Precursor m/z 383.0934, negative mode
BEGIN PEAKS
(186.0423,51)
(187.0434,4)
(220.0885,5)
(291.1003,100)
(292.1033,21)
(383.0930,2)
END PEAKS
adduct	[M-H]-
formula	C17H16N6O3S
rdbe	13
smiles	O=C(Nc1nnc(-c2ccccn2)[nH]1)c1cccc(N2CCCS2(=O)=O)c1
instrument	Bruker timsTOF Pro 2
collision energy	40 eV
ccs	197.7
